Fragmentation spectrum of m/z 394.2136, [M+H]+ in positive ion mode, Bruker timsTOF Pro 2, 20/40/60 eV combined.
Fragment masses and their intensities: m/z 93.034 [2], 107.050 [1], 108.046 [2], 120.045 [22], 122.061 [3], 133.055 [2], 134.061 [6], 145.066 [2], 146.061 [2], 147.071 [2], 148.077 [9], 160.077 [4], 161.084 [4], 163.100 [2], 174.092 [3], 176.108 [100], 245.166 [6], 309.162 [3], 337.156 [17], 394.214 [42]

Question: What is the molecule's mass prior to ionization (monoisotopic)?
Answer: 393.2052
Question: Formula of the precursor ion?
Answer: C23H28N3O3+
Question: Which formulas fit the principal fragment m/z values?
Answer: 337.156 C20H21N2O3+; 176.108 C11H14NO+; 120.045 C7H6NO+
Question: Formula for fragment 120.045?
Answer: C7H6NO+
Question: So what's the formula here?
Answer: C23H27N3O3
Question: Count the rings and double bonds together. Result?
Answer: 12
Question: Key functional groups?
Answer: amide; aniline nitrogen; benzene ring
Question: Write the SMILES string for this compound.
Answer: CC1(C)CN(CC(=O)NCc2cccc(C(=O)NC3CC3)c2)c2ccccc2O1
